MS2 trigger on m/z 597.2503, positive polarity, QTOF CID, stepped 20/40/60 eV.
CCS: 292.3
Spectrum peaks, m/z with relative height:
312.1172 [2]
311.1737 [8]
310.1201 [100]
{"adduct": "[2M+Na]+", "formula": "C12H21N3O3S", "precursor_ion": "C24H42N6NaO6S2+"}
